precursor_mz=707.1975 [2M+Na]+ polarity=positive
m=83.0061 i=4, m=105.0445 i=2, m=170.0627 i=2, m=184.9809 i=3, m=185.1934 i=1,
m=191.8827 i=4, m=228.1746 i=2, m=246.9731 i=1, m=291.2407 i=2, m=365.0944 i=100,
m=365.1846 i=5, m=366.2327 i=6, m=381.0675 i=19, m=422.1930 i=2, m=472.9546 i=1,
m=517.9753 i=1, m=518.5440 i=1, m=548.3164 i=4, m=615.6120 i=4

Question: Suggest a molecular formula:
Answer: C18H18N2O3S
Question: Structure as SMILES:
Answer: COc1cc(OC)cc(-c2nnc(SCCc3ccccc3)o2)c1
Question: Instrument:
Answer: Bruker timsTOF Pro 2
Question: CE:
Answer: 20 eV
Question: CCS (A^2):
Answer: 271.4
